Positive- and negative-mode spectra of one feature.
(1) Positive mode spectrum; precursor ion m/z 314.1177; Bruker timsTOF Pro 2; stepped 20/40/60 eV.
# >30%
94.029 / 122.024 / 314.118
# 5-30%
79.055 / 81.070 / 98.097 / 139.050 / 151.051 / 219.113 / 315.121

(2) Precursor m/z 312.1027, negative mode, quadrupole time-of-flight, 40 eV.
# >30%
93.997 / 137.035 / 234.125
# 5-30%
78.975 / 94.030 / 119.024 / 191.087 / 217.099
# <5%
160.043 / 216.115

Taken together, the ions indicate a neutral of 313.1104 from 314.1177 as [M+H]+; 313.1100 from 312.1027 as [M-H]-.
1. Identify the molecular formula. C13H19N3O4S
2. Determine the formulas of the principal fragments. from the [M+H]+ precursor, 151.051 C7H7N2O2+, 139.050 C6H7N2O2+, 122.024 C6H4NO2+, 94.029 C5H4NO+, 81.070 C6H9+
3. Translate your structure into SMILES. CS(=O)(=O)NC1CCCC1CNC(=O)c1ncccc1O
